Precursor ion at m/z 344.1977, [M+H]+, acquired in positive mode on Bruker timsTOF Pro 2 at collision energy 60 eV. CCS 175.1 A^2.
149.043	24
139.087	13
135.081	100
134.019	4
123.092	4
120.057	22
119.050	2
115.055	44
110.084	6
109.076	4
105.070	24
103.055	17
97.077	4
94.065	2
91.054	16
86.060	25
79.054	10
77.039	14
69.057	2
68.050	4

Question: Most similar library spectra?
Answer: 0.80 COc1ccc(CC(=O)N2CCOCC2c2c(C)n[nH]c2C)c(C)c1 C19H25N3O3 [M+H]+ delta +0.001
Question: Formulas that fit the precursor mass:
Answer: C19H25N3O3 (+2.4 ppm), C16H29ClF3NO (+4.2 ppm), C14H26ClN7O (+4.9 ppm), C19H28ClF2N (+7.5 ppm), C12H30N3O6P (+9.3 ppm); 39 CHNOPSFCl formulas within 10 ppm
Question: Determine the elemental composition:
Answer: C19H25N3O3
Question: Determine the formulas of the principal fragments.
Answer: 135.081 C9H11O+, 120.057 C6H6N3+, 115.055 C9H7+, 105.070 C8H9+, 86.060 C4H8NO+
Question: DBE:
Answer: 9
Question: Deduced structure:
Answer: COc1cc(CC(=O)N2CCOCC2c2c(C)n[nH]c2C)ccc1C
